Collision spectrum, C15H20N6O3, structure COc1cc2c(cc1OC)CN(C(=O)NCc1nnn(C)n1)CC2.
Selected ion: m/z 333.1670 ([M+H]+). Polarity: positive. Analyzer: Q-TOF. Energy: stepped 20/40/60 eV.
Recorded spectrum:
dominant (over 30%):
220.0983 [C12H14NO3+]
intermediate (5 to 30%):
174.0558 [C10H8NO2+], 176.0715 [C10H10NO2+], 177.0860, 189.0793, 190.0566, 194.1187 [C11H16NO2+], 204.0665 [C11H10NO3+], 205.0742
minor (up to 5%):
160.0765 [C10H10NO+], 165.0917 [C10H13O2+], 187.0639, 188.0712 [C11H10NO2+], 333.1678 [C15H21N6O3+]
CCS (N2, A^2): 183.4
